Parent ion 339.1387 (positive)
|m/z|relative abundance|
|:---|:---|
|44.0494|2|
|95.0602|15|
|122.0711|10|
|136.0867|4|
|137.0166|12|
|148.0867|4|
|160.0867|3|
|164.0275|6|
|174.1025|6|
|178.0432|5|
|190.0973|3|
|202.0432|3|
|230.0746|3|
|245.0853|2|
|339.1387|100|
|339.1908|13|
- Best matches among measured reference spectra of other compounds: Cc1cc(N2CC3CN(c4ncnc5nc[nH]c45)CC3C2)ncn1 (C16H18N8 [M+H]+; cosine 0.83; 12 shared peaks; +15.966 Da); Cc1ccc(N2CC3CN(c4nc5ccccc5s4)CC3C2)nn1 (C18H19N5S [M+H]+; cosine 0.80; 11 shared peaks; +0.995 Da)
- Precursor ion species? [M+H]+
- Which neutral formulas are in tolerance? C11H17F3N6O3 (0.0 ppm), C17H18N6S (+0.2 ppm), C24H18O2 (+2.2 ppm), C14H19FN6OS (-3.2 ppm), C16H22N2O4S (+4.1 ppm); 32 CHNOPSFCl formulas within 5 ppm
- Formula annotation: C17H18N6S
- Structure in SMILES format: Cc1cncnc1N1CC2CN(c3nc4cnccc4s3)CC2C1
- Instrument: Orbitrap ID-X
- CE: NCE 20/60 merged
